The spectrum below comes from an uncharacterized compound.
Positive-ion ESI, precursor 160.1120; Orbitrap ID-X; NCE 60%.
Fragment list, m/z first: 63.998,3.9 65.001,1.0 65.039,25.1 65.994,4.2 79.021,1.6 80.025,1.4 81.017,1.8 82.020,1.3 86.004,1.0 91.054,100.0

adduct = [M+H]+
formula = C11H13N
name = pargyline
smiles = C#CCN(C)Cc1ccccc1
